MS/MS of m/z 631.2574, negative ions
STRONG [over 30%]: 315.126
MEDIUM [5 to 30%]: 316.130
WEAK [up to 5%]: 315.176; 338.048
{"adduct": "[2M-H]-", "formula": "C16H17FN4O2", "fragments": "315.126 C16H16FN4O2-", "instrument": "Bruker timsTOF Pro 2", "collision_energy": "20 eV", "ccs": "288.3"}
